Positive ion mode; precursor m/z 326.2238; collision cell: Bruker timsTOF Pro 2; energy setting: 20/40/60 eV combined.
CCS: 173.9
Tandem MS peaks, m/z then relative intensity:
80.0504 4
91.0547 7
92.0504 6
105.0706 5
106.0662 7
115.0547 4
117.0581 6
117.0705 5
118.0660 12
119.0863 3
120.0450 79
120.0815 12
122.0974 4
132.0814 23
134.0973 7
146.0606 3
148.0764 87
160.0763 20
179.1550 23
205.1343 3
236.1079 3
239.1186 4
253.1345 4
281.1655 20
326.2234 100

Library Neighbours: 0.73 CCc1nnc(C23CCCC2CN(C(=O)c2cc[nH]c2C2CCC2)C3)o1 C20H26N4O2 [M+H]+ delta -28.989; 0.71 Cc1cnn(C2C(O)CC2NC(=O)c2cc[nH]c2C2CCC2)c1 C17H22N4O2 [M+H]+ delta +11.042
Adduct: [M+H]+
Formula: C20H27N3O
Smiles: CN(C)Cc1cccc(CCNC(=O)c2cc[nH]c2C2CCC2)c1
